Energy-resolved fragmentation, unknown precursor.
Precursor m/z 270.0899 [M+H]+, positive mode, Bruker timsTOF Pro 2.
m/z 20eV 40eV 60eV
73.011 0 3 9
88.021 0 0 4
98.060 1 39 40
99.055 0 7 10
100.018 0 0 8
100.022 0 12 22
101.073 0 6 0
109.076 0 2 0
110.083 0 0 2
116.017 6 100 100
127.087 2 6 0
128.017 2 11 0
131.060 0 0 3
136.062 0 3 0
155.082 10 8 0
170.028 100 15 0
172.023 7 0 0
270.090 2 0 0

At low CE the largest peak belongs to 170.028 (C7H8NO2S+); by high CE, 116.017 (C4H6NOS+) is largest.
Identify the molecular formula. C11H15N3O3S
SMILES: Cc1csc(=O)n1CCC(=O)N1CCNC(=O)C1
